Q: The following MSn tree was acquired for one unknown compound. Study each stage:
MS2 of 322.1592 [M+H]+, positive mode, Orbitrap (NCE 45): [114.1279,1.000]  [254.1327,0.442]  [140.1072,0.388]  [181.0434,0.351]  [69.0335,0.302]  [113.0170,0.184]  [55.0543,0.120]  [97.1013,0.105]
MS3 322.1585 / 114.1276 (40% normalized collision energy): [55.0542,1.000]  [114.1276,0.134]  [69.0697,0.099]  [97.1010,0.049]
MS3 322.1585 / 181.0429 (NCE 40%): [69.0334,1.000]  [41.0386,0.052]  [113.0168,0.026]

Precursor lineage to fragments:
C16H24N3O2S+, minus C9H8N2O2S gives C7H16N+
C16H24N3O2S+, minus C8H15NO gives C8H9N2OS+
1. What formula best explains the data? C16H23N3O2S
2. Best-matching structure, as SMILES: CCC1CCCCN1C(=O)Cc1csc(NC(=O)C2CC2)n1
